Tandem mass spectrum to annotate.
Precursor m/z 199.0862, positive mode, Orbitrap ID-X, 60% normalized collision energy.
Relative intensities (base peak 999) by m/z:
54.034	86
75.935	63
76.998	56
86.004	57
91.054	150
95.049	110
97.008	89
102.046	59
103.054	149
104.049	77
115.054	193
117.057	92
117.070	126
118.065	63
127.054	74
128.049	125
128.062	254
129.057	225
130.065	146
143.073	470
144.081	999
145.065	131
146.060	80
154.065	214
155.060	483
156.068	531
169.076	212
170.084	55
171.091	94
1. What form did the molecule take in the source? [M+H-H2O]+
2. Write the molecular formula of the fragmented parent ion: C12H11N2O+
3. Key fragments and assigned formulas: 169.076 C11H9N2+; 156.068 C10H8N2+; 155.060 C10H7N2+; 154.065 C11H8N+; 144.081 C10H10N+; 143.073 C10H9N+; 130.065 C9H8N+; 129.057 C9H7N+
4. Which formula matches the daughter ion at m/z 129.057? C9H7N+
5. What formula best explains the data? C12H12N2O2
6. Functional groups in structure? carboxylic acid, benzene ring, pyrazole
7. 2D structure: Cn1nc(C2CC2C(=O)O)c2ccccc21
